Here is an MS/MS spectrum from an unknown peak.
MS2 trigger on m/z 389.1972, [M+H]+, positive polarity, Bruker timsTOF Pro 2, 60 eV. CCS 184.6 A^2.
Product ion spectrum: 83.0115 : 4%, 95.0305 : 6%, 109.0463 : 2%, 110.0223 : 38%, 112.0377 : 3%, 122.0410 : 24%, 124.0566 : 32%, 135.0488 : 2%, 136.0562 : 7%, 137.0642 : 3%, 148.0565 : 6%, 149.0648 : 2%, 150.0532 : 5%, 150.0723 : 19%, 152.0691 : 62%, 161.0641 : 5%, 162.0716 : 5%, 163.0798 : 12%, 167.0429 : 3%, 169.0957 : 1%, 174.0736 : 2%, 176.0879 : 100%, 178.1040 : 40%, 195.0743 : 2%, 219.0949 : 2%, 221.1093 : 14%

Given [M+H]+, one obtains M = 389.1972 - 1.0073 = 388.1899 Da.
Mass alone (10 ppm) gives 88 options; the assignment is C18H24F4N4O, error +3.3 ppm, RDBE 7.
Major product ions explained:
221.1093 C12H14FN2O+, loss of C6H11F3N2
162.0716 C10H9FN+, loss of C8H16F3N3O
152.0691 C6H9F3N+, loss of C12H16FN3O
150.0532 C6H7F3N+, loss of C12H18FN3O
136.0562 C8H7FN+, loss of C10H18F3N3O
110.0223 C3H3F3N+, loss of C15H22FN3O
83.0115 C2H2F3+, loss of C16H23FN4O
Thus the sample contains 3-{[1-(4-fluorophenyl)pyrrolidin-3-yl]methyl}-1-[1-(2,2,2-trifluoroethyl)pyrrolidin-3-yl]urea (C18H24F4N4O), drawn as O=C(NCC1CCN(c2ccc(F)cc2)C1)NC1CCN(CC(F)(F)F)C1.
